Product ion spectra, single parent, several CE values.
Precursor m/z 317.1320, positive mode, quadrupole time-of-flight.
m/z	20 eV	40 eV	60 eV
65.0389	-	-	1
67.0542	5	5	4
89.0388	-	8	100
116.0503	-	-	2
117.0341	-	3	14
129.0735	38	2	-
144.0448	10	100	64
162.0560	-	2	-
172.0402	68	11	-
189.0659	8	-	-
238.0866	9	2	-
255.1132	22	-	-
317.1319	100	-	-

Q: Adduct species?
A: [M+H]+
Q: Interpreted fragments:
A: 255.1132 C15H15N2O2+; 172.0402 C10H6NO2+; 144.0448 C9H6NO+; 129.0735 C7H13S+
Q: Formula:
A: C17H20N2O2S
Q: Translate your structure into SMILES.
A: CCSC1CCCC1NC(=O)c1cc2ccccc2c(=O)[nH]1
